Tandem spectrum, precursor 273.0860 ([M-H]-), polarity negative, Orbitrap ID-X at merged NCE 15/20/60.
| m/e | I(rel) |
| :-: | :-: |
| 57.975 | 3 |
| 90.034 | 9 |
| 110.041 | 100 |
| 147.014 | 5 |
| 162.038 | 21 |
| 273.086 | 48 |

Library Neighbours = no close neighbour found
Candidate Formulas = C7H19N2O7P (+1.1 ppm), C15H15FN2S (-2.6 ppm), C9H14F4N2O3 (-2.8 ppm), C7H14ClF3N6 (+4.4 ppm), C10H18F3O3P (-4.7 ppm); 15 CHNOPSFCl formulas within 5 ppm
Formula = C15H15FN2S
Name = N-(4-fluorophenyl)-N'-(1-phenylethyl)thiourea
Smiles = CC(NC(=S)Nc1ccc(F)cc1)c1ccccc1
